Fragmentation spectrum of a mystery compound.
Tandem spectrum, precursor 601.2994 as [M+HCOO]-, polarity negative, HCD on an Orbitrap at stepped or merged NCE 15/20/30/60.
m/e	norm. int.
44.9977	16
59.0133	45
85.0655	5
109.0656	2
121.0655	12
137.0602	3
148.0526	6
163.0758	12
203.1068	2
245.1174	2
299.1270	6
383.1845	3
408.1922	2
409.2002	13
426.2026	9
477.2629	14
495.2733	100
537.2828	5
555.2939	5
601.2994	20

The [M+HCOO]- assignment implies a neutral mass of 601.2994 - 44.9982 = 556.3012 Da.
Note: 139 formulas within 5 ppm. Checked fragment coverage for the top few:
C28H46ClFN4O2S -0.4 ppm, 98%
C34H46F2S2 +0.5 ppm, 96%
C29H44N6OS2 -1.1 ppm, 96%
C31H47F3OS2 -1.5 ppm, 100%
C32H44O8 -4.4 ppm, 100%
Fragment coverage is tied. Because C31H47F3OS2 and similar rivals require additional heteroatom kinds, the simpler C32H44O8 is chosen (-4.4 ppm; RDBE 11).
The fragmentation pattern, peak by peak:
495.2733 C30H39O6-, loss of C3H6O4
477.2629 C30H37O5-, loss of C3H8O5
409.2002 C25H29O5-, loss of C8H16O5
59.0133 C2H3O2-, loss of C31H42O8; acetate or sugar cross-ring ion
44.9977 CHO2-, loss of C32H44O8
NP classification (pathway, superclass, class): Terpenoids / Triterpenoids
Name: Cucurbitacin E; Formula: C32H44O8; SMILES: C(=O)(C=CC(C)(C)OC(C)=O)C(C)(O)C1C(O)CC2(C)C3CC=C4C(C=C(O)C(=O)C4(C)C)C3(C)C(=O)CC12C
